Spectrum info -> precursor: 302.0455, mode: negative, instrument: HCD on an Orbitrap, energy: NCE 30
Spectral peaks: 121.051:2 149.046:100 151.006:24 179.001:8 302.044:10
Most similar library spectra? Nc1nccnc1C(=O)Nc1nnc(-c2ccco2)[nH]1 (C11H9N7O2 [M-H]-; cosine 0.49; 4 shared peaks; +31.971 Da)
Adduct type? [M-H]-
Formula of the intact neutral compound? C13H10ClN5O2
Formula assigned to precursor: C13H9ClN5O2-
Canonical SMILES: Cn1nccc1C(=O)Nc1nnc(-c2ccccc2Cl)o1
